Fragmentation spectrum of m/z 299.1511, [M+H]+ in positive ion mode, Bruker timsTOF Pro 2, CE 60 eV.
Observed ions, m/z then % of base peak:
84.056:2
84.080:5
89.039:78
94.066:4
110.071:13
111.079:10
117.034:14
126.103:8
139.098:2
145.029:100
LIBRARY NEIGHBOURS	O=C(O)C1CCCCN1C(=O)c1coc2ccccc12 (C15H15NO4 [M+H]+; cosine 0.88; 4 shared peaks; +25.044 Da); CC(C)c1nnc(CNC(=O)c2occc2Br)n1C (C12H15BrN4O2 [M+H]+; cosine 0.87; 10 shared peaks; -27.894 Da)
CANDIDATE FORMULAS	C9H18N10S (+0.5 ppm), C8H20ClFN8O (+1.9 ppm), C16H18N4O2 (+2.8 ppm), C12H26O6S (-4.0 ppm), C11H24FN2O4P (-6.5 ppm); 28 CHNOPSFCl formulas within 10 ppm
FORMULA	C16H18N4O2
FRAGMENTS	145.029 C9H5O2+, 126.103 C6H12N3+, 117.034 C8H5O+, 110.071 C5H8N3+, 89.039 C7H5+
GROUPS	amide; benzene ring; furan
SMILES	CC(C)c1nnc(CNC(=O)c2coc3ccccc23)n1C
